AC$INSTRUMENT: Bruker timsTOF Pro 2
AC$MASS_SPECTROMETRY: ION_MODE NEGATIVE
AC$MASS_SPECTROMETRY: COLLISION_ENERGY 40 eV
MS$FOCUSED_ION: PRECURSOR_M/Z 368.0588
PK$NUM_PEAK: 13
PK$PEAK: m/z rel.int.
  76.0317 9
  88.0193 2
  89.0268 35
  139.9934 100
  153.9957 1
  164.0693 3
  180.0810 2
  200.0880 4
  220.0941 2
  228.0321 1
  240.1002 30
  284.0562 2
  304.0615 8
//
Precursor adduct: [M-H]-. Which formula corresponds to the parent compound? C14H15F4NO4S. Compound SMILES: C1CCC(C(F)(F)F)C(NS(=O)(=O)c2ccc(C(=O)O)cc2F)C1.
